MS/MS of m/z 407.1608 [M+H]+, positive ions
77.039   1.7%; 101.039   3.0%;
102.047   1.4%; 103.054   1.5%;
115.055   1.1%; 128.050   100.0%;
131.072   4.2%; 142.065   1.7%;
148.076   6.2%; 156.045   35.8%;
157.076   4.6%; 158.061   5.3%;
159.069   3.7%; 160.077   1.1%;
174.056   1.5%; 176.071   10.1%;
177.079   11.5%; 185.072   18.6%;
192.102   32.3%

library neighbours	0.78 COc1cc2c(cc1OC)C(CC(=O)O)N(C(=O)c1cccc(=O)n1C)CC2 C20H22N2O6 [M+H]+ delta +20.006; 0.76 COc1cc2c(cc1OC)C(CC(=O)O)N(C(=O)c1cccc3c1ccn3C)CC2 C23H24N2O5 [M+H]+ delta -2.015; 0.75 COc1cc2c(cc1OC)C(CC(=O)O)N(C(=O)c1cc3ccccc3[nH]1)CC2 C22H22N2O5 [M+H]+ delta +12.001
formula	C23H22N2O5
fragments	192.102 C11H14NO2+; 185.072 C11H9N2O+; 177.079 C10H11NO2+; 156.045 C10H6NO+; 128.050 C9H6N+
smiles	COc1cc2c(cc1OC)C(CC(=O)O)N(C(=O)c1cncc3ccccc13)CC2
instrument	Bruker timsTOF Pro 2
collision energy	60 eV
ccs	196.4
